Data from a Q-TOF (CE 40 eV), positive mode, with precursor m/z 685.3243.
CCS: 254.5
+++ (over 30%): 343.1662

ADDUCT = [2M+H]+
FORMULA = C19H22N2O4
FRAGMENTS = 343.1662 C19H23N2O4+
RDBE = 10
